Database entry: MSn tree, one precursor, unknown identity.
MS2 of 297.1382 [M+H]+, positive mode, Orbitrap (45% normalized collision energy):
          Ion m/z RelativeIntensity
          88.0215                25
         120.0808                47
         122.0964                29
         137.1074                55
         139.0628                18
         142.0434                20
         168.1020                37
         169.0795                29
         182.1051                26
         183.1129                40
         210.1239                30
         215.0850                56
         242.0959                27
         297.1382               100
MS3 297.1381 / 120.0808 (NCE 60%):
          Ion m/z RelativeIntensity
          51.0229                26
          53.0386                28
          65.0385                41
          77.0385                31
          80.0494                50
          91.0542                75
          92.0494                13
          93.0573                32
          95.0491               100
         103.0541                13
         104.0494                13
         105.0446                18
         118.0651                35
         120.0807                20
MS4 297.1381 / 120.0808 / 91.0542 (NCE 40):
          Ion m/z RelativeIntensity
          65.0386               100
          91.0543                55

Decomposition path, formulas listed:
C13H21N4O2S+, minus C5H11N3O2S gives C8H10N+, minus CH3N gives C7H7+
Suggest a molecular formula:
C13H20N4O2S
SMILES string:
CCc1nsc(N2CCC3(CC2)CC(O)CNC3=O)n1
